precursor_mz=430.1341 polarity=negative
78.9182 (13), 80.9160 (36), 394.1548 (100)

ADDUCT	[M+Cl]-
NEUTRAL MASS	395.1645
CANDIDATE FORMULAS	C22H22FN3O3 (+0.5 ppm), C23H26NO3P (-0.8 ppm), C16H23FN7O2P (+3.1 ppm), C21H27ClFNO3 (-4.2 ppm); 51 CHNOPSFCl formulas within 5 ppm
FORMULA	C22H22FN3O3
RDBE	13
SMILES	Cc1ccc(CN2C(=O)NC3(CCCN(C(=O)c4cccc(F)c4)C3)C2=O)cc1
INSTRUMENT	Orbitrap ID-X
COLLISION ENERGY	NCE 20%
